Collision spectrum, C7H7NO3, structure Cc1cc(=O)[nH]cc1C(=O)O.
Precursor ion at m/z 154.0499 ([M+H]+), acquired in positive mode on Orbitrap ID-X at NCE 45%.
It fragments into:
mz | norm. int.
----- | -----
43.0177 | 155
53.0383 | 296
65.0383 | 567
66.0335 | 158
67.0175 | 69
80.0492 | 397
90.0335 | 21
92.0492 | 173
108.0442 | 403
110.0598 | 104
126.0548 | 150
136.0392 | 122
154.0498 | 999
